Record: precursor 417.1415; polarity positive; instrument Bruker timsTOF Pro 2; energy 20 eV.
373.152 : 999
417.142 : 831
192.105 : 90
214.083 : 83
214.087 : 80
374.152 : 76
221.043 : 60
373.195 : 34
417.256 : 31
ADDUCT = [M+Na]+
NEUTRAL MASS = 394.1529
FORMULA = C22H22N2O5
FRAGMENTS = 373.152 C21H22N2NaO3+, 214.087 C13H12NO2+, 214.083 C11H13NNaO2+
SMILES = COc1cc2c(cc1OC)C(CC(=O)O)N(C(=O)c1cc3ccccc3[nH]1)CC2
